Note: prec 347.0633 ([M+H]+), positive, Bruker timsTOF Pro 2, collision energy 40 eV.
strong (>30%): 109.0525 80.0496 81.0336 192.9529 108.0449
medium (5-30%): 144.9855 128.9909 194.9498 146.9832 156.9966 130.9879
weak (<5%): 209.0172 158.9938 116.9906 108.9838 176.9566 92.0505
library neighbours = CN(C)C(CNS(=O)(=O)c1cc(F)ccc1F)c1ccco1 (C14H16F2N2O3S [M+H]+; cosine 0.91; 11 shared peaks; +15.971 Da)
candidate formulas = C23H10N2S (-1.3 ppm), C8H15ClF4N2O6 (+1.6 ppm), C14H16ClFN2O3S (+1.7 ppm), C12H18ClF2O5P (+3.4 ppm); 126 CHNOPSFCl formulas within 10 ppm
formula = C14H16ClFN2O3S
precursor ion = C14H17ClFN2O3S+
smiles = CN(C)C(CNS(=O)(=O)c1ccc(Cl)cc1F)c1ccco1
